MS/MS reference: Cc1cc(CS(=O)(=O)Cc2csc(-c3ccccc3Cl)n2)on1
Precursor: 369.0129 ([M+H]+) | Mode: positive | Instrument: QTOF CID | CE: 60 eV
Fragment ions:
70.996=0.46
102.035=0.11
104.050=0.02
130.041=0.03
138.011=1.00
174.037=0.12 (C10H8NS+)
180.988=0.03
207.999=0.04 (C10H7ClNS+)
209.006=0.49
